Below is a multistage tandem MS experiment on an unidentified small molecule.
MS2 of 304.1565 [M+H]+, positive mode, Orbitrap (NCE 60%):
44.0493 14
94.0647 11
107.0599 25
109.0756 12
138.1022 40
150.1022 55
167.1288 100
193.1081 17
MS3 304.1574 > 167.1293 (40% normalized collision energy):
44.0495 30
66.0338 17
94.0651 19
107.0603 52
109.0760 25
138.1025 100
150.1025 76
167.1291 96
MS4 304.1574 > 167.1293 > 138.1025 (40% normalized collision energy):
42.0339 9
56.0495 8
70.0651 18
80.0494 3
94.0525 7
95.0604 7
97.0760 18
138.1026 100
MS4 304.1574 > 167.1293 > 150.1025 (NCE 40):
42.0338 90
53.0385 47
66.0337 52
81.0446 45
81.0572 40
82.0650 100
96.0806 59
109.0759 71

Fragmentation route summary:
C15H19FN5O+ -(C7H4FNO)-> C8H15N4+ -(CH3N)-> C7H12N3+
C15H19FN5O+ -(C7H4FNO)-> C8H15N4+ -(H3N)-> C8H12N3+
{"formula": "C15H18FN5O", "smiles": "c1cccc(F)c1NC(=O)NCc1nc(C)cc(N(C)C)n1"}
